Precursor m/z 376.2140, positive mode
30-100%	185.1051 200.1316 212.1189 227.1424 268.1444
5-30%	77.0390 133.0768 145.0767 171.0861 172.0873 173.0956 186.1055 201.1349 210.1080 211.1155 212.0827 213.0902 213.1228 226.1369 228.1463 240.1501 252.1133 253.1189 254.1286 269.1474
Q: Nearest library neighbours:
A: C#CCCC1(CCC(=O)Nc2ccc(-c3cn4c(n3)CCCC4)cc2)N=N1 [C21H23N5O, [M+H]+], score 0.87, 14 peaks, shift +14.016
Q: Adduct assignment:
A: [M+H]+
Q: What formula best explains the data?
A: C22H25N5O
Q: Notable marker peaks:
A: 77.0390 = phenyl
Q: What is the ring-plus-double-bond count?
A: 13
Q: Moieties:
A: amide; benzene ring; imidazole; alkyne
Q: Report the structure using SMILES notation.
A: C#CCCC1(CCC(=O)Nc2cccc(-c3cn4c(n3)C(C)CCC4)c2)N=N1
Q: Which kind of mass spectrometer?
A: Bruker timsTOF Pro 2
Q: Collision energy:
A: 60 eV
Q: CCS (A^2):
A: 197.8
